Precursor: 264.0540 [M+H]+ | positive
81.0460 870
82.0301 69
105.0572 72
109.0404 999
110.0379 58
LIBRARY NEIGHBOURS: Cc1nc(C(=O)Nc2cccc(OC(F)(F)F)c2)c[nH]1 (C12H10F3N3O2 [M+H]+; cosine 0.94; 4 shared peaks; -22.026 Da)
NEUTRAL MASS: 263.0462
FORMULA: C12H10ClN3O2
RDBE: 9
SMILES: O=C(Cn1ncccc1=O)Nc1cccc(Cl)c1
INSTRUMENT: Bruker timsTOF Pro 2
COLLISION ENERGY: 60 eV
CCS: 157.8
